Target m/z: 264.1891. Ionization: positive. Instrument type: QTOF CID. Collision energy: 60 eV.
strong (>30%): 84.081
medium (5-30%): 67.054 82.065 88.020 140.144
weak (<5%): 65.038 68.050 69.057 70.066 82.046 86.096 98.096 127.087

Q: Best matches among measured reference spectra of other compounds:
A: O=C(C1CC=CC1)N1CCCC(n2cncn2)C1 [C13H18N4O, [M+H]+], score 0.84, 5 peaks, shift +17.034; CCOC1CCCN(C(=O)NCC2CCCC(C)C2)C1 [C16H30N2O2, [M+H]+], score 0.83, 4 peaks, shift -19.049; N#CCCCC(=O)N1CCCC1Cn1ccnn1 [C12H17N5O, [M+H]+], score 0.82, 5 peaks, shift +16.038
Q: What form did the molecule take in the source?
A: [M+H]+
Q: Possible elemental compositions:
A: C14H27ClFN (+0.8 ppm), C12H23F2N3O (+3.4 ppm), C12H26FN3S (-5.0 ppm), C15H22FN3 (+7.8 ppm)
Q: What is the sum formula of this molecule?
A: C12H23F2N3O
Q: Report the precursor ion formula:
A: C12H24F2N3O+
Q: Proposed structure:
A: CC(C)CN1CCCC1CNC(=O)NCC(F)F
Q: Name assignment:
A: 3-(2,2-difluoroethyl)-1-{[(2S)-1-(2-methylpropyl)pyrrolidin-2-yl]methyl}urea
